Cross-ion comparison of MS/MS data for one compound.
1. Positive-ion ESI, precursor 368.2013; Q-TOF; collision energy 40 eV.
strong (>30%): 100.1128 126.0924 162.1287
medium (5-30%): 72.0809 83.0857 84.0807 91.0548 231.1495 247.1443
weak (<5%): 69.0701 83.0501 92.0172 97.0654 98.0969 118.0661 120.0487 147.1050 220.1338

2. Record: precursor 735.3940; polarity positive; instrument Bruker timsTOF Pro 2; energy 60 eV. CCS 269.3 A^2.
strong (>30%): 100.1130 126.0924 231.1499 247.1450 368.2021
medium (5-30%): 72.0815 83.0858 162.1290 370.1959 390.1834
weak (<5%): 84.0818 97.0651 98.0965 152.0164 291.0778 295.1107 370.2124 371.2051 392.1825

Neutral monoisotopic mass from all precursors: 367.1940 from 368.2013 as [M+H]+; 367.1934 from 735.3940 as [2M+H]+.
State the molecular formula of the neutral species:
C18H29N3O3S
Determine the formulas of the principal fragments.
from the [2M+H]+ precursor, 231.1499 C14H19N2O+, 126.0924 C7H12NO+, 100.1130 C6H14N+, 83.0858 C6H11+, 72.0815 C4H10N+
Molecular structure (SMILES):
CCN(CC)S(=O)(=O)c1ccc(CNC(=O)N2CCC(C)CC2)cc1
